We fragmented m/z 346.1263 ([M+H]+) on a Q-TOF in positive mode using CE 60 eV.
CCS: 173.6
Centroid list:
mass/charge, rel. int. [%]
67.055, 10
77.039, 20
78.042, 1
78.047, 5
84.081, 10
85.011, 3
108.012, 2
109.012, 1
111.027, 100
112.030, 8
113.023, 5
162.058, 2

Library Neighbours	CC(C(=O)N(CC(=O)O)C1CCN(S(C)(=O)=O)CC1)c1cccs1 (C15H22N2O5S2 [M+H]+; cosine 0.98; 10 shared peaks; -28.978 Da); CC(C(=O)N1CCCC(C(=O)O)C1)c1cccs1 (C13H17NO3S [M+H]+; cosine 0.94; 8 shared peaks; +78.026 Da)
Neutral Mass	345.1181
Formula	C14H23N3O3S2
Fragments	111.027 C6H7S+; 84.081 C5H10N+; 67.055 C5H7+
Smiles	CC(c1cccs1)N(C)C(=O)NC1CCN(S(C)(=O)=O)CC1
Name	1-(1-methanesulfonylpiperidin-4-yl)-3-methyl-3-[1-(thiophen-2-yl)ethyl]urea
